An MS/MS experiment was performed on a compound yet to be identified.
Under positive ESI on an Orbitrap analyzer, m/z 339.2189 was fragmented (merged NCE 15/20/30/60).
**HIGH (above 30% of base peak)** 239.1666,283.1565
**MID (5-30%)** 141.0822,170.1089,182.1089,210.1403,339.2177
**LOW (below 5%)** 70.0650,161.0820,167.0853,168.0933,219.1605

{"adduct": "[M+H]+", "neutral_mass": "338.2118", "precursor_ion": "C17H28FN4O2+", "fragments": "283.1565 C13H20FN4O2+, 239.1666 C12H20FN4+, 210.1403 C11H17FN3+, 182.1089 C9H13FN3+, 141.0822 C7H10FN2+", "neutral_losses": "C4H8 (butene) to 283.1565; C5H8O2 (C5H8O2 (Boc group as isobutene + CO2)) to 239.1666", "formula": "C17H27FN4O2", "rdbe": "6", "groups": "aniline nitrogen, carbamate, pyrimidine, aryl fluoride", "smiles": "CC(C)c1ncnc(N(C)CC2CN(C(=O)OC(C)(C)C)C2)c1F"}
